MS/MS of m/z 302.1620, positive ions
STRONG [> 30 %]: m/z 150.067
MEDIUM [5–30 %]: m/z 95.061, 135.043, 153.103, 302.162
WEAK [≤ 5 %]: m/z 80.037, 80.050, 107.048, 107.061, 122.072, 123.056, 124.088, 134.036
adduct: [M+H]+
candidate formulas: C9H25Cl2N7 (-0.4 ppm), C15H19N5O2 (+2.8 ppm), C9H21F2N5O4 (-4.8 ppm); 21 CHNOPSFCl formulas within 10 ppm
formula: C15H19N5O2
precursor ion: C15H20N5O2+
smiles: CCc1ncc(NC(=O)C2CCOC2c2cnn(C)c2)cn1
instrument: Bruker timsTOF Pro 2
collision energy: stepped 20/40/60 eV
ccs: 176.8
